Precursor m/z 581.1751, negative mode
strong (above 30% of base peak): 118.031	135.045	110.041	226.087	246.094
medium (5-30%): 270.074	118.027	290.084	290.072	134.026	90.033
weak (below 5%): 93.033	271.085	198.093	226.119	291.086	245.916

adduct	[2M-H]-
formula	C15H14FNO4
groups	carboxylic acid; amide; benzene ring; furan; aryl fluoride
smiles	CCc1cc(C)c(C(=O)Nc2cc(C(=O)O)ccc2F)o1
name	3-(5-ethyl-3-methylfuran-2-amido)-4-fluorobenzoic acid
instrument	Bruker timsTOF Pro 2
collision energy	60 eV
ccs	230.1
